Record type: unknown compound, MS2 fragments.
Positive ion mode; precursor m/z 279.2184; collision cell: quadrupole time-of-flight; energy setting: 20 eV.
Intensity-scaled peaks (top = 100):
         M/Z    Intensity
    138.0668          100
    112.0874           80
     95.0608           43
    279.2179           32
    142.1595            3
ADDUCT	[M+H]+
NEUTRAL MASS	278.2107
PRECURSOR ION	C15H27N4O+
FORMULA	C15H26N4O
SMILES	CC1CC(C)(C)CCC1NC(=O)NCc1nccn1C
